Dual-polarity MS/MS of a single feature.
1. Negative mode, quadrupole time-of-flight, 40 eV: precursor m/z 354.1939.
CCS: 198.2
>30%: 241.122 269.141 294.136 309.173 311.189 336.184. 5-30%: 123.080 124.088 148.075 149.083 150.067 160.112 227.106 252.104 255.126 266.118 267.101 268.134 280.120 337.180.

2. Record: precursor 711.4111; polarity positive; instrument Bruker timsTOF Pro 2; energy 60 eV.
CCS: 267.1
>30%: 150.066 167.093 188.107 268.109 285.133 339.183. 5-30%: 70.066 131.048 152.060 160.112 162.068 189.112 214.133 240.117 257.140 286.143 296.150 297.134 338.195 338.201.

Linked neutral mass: 355.2012 from 354.1939 as [M-H]-, 355.2019 from 711.4111 as [2M+H]+
{"formula": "C19H25N5O2", "fragments": "from the [2M+H]+ precursor, 339.183 C19H23N4O2+; 268.109 C15H14N3O2+; 188.107 C12H14NO+; 167.093 C7H11N4O+; 150.066 C7H8N3O+", "smiles": "C=CCN(C)Cc1ccc(C(=O)Nc2c(C(C)C)n[nH]c2C(N)=O)cc1", "name": "4-(4-{[methyl(prop-2-en-1-yl)amino]methyl}benzamido)-3-(propan-2-yl)-1H-pyrazole-5-carboxamide"}
